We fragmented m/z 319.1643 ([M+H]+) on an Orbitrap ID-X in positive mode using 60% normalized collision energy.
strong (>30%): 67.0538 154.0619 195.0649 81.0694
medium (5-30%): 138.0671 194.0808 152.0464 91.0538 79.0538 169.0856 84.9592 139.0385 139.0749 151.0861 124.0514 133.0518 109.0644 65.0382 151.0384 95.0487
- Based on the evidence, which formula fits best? C17H22N2O4
- Identify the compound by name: N'-[(2E)-bicyclo[2.2.1]hept-2-ylidene]-3,4,5-trimethoxybenzohydrazide
- Which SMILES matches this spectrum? COc1cc(C(=O)NN=C2CC3CCC2C3)cc(OC)c1OC
